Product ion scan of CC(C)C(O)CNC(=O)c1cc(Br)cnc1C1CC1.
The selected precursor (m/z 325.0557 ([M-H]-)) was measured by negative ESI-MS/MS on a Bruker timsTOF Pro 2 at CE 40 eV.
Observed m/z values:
78.920|100 Br-;
116.050|7 C8H6N-;
128.071|3 C6H10NO2-;
173.072|3 C10H9N2O-
CCS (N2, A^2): 170.9
